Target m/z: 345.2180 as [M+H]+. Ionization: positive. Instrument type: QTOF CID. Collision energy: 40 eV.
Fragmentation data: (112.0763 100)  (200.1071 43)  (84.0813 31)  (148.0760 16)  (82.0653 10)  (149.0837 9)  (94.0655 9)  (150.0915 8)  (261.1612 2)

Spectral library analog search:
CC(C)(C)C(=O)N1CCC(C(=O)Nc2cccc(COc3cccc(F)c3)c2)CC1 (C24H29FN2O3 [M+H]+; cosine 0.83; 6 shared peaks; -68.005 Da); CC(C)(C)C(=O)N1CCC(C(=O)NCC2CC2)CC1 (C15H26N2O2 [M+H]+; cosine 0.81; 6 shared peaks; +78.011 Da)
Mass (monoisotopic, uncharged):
344.2100
Best-fit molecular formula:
C20H28N2O3
Major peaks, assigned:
200.1071 C13H14NO+; 148.0760 C9H10NO+; 112.0763 C6H10NO+; 84.0813 C5H10N+; 82.0653 C5H8N+
functional_groups:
amide, benzene ring, piperidine
Which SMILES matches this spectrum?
CC(C)(C)C(=O)N1CCC(C(=O)Nc2ccc3c(c2)CCCO3)CC1
